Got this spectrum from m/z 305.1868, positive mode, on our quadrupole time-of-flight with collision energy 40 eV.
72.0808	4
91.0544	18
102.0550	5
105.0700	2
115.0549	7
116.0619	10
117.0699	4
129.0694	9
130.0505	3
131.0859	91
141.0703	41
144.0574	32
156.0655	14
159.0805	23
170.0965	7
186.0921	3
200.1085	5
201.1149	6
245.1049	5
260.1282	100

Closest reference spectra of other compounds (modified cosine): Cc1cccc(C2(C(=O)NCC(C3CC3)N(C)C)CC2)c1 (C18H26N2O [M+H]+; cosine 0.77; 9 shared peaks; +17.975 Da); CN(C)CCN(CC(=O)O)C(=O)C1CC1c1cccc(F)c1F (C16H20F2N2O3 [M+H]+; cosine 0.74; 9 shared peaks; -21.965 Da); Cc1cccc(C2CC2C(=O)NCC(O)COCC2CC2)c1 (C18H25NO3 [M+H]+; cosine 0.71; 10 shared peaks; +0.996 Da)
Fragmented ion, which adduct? [M+H]+
Exact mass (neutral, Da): 304.1787
Which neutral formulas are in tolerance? C17H24N2O3 (+2.7 ppm), C15H26F2N2S (+3.4 ppm), C12H25ClN6O (+5.5 ppm); 16 CHNOPSFCl formulas within 10 ppm
Which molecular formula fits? C17H24N2O3
Diagnostic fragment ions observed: 91.0544 = benzyl/tropylium
Structure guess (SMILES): Cc1ccccc1C1CC1C(=O)N(CCN(C)C)CC(=O)O
